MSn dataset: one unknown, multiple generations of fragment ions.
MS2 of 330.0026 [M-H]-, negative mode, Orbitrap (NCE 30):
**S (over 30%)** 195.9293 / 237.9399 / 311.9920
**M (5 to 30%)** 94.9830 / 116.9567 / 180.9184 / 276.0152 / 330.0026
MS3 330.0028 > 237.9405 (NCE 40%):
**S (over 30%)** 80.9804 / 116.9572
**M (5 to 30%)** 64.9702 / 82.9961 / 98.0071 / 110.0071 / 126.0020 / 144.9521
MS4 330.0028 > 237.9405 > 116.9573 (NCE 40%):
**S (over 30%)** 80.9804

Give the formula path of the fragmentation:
C13H13ClNO3S2- -(C7H8)-> C6H5ClNO3S2- -(C2H3NO3S)-> C4H2ClS-
1. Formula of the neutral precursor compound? C13H14ClNO3S2
2. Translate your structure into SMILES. O=S(=O)(NCC(O)Cc1ccccc1)c1ccc(Cl)s1
